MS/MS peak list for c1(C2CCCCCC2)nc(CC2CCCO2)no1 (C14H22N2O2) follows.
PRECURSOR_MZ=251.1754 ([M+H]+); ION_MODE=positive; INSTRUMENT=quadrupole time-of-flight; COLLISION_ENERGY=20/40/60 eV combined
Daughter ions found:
+ (<5%) | 67.054 [C5H7+] / 68.013 [C3H2NO+] / 82.065 / 83.061 [C4H7N2+] / 85.040 [C3H5N2O+] / 85.065 [C5H9O+] / 86.060 / 92.049 / 142.123 / 221.165 [C13H21N2O+]
++ (5-30%) | 97.076 [C5H9N2+] / 97.101 [C7H13+] / 109.076 [C6H9N2+] / 110.060 / 233.166 [C14H21N2O+]
+++ (>30%) | 127.087 [C6H11N2O+] / 251.176 [C14H23N2O2+]
